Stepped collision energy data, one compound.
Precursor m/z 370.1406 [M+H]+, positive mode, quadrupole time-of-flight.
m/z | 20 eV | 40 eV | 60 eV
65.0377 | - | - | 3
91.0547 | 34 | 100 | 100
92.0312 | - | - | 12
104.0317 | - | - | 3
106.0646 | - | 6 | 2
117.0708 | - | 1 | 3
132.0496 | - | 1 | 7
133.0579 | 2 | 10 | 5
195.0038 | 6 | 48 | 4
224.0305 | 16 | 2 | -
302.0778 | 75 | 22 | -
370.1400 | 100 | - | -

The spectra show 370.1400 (C17H22F2N3O2S+) as the strongest signal at low energy, with 91.0547 (C7H7+) taking its place at high energy.
{"formula": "C17H21F2N3O2S", "smiles": "CC(C1CC1)N(Cc1ccccc1)S(=O)(=O)c1cnn(CC(F)F)c1"}
